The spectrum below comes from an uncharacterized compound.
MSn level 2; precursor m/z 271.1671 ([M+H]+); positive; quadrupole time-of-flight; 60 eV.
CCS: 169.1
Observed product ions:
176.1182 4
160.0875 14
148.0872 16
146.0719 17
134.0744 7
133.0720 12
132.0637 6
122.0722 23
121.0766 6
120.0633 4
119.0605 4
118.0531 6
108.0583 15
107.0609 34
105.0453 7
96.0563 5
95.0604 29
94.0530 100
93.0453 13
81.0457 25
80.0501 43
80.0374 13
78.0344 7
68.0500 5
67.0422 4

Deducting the [M+H]+ adduct from the precursor gives 271.1671 - 1.0073 = 270.1598 Da.
Even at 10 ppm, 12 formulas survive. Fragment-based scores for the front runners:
C14H18N6 +2.0 ppm, 83%
C11H19FN6O -2.3 ppm, 76%
C13H23ClN4 -4.8 ppm, 71%
C13H22N2O4 +6.9 ppm, 61%
We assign C14H18N6, which fits the MS/MS peaks best (+2.0 ppm; RDBE = 9).
Fragment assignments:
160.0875 C9H10N3+, loss of C5H9N3
148.0872 C8H10N3+, loss of C6H9N3
146.0719 C8H8N3+, loss of C6H11N3
122.0722 C6H8N3+, loss of C8H11N3
107.0609 C6H7N2+, loss of C8H12N4
95.0604 C5H7N2+, loss of C9H12N4
94.0530 C5H6N2+, loss of C9H13N4
93.0453 C5H5N2+, loss of C9H14N4
81.0457 C4H5N2+, loss of C10H14N4
Fragmentation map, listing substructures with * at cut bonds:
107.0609 *c1nc(C)cnc1C
81.0457 *c1ccnnc1
Formula C14H18N6 - structure Cc1cnc(C)c(N2CCN(c3ccnnc3)CC2)n1.
